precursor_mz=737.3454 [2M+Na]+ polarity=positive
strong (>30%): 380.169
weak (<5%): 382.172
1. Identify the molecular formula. C18H23N5O3
2. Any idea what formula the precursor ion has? C36H46N10NaO6+
3. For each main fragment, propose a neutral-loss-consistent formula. 380.169 C18H23N5NaO3+
4. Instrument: Bruker timsTOF Pro 2
5. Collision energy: 60 eV
6. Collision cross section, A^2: 264.9
